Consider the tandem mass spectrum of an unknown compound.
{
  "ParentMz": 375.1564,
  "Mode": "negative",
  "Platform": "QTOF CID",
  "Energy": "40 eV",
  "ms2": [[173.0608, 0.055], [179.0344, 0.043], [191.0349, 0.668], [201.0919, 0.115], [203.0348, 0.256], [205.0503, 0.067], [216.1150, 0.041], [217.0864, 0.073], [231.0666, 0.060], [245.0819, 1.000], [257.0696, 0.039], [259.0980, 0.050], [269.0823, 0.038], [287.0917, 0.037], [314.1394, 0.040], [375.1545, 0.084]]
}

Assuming [M-H]-, subtracting the adduct gives 375.1564 + 1.0073 = 376.1637 Da for the neutral.
Candidates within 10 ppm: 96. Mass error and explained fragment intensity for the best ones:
C19H24N2O6 +0.6 ppm, 100%
C12H24N8O4S -1.2 ppm, 90%
C17H26F2N2O3S +1.2 ppm, 100%
C12H21F5N6O2 -2.5 ppm, 93%
C20H20N6O2 -2.9 ppm, 96%
Rather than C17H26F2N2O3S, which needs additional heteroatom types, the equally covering C19H24N2O6 is selected (+0.6 ppm, RDBE 9).
Going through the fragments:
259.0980 C15H15O4-, loss of C4H8N2O2
245.0819 C14H13O4-, loss of C5H10N2O2
231.0666 C13H11O4-, loss of C6H12N2O2
217.0864 C13H13O3-, loss of C6H10N2O3
205.0503 C11H9O4-, loss of C8H14N2O2
201.0919 C13H13O2-, loss of C6H10N2O4
191.0349 C10H7O4-, loss of C9H16N2O2
179.0344 C9H7O4-, loss of C10H16N2O2
173.0608 C11H9O2-, loss of C8H14N2O4
These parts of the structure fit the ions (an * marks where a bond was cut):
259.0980 *CC(C)=CCc1c(O)c2c(c(C)c1OC)COC2=O
245.0819 *C(C)=CCc1c(O)c2c(c(C)c1OC)COC2=O
217.0864 *C(C)=CCc1c(*)c(C)c2c(c1O)C(=O)OC2
205.0503 *Cc1c(O)c2c(c(C)c1OC)COC2=O
Our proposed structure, COc1c(C)c2c(c(O)c1CC=C(C)CCC(=O)NCC(N)=O)C(=O)OC2, matches the formula C19H24N2O6.
